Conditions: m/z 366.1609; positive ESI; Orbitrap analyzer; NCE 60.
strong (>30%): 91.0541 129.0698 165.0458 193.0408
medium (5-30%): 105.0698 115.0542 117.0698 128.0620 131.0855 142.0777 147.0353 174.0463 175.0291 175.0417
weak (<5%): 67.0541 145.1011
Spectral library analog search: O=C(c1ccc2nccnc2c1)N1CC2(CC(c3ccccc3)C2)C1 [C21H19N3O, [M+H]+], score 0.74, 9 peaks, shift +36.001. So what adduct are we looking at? [M+H]+. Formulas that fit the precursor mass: C21H20FN3O2 (-0.9 ppm), C10H25F2N5O5S (-2.3 ppm), C22H24NO2P (-2.3 ppm), C15H25ClF5NO (-2.4 ppm), C9H23F3N7O3P (-4.3 ppm); 33 CHNOPSFCl formulas within 5 ppm. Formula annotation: C21H20FN3O2. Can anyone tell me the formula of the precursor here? C21H21FN3O2+. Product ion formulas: 174.0463 C9H5FN3+, 147.0353 C8H4FN2+, 131.0855 C10H11+, 129.0698 C10H9+, 117.0698 C9H9+, 115.0542 C9H7+, 105.0698 C8H9+, 91.0541 C7H7+. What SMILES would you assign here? O=C(NCC1(c2ccccc2)CCOCC1)c1cc(F)cc2nccnc12.
